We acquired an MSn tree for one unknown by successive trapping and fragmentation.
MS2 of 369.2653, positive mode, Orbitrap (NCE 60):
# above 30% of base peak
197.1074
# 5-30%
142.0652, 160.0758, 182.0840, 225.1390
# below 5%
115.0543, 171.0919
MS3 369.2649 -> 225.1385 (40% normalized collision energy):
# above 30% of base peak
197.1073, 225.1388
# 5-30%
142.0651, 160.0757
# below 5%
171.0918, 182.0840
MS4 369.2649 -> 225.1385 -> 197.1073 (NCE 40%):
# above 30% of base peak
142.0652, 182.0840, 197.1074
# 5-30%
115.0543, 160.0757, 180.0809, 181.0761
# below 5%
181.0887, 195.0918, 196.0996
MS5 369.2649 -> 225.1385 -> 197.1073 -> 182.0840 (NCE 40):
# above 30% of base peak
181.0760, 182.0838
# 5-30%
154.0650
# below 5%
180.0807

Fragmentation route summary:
C22H33N4O+ -(C7H16N2O)-> C15H17N2+ -(C2H4)-> C13H13N2+ -(CH3)-> C12H10N2+
adduct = [M+H]+
formula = C22H32N4O
smiles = OC(CNCc1cc2ccccc2nc1N1CCCCC1)CN1CCCC1
